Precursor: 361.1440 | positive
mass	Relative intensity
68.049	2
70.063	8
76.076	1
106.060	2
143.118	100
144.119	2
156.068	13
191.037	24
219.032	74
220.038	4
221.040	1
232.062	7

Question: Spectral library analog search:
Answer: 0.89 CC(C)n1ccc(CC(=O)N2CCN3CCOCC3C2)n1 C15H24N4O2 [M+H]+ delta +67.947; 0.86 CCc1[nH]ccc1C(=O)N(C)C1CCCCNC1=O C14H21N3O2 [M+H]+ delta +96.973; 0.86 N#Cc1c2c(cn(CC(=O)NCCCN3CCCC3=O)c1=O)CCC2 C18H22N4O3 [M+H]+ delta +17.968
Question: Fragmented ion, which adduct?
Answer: [M+H]+
Question: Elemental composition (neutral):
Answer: C18H21ClN4O2
Question: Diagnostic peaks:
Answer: 70.063 = pyrrolinium (proline/pyrrolidine immonium)
Question: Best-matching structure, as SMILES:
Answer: Cc1[nH]c(-c2cccc(Cl)c2)nc1C(=O)N1CC2OCCN(C)C2C1
Question: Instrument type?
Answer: Bruker timsTOF Pro 2
Question: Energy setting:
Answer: 40 eV
Question: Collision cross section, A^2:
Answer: 198.3
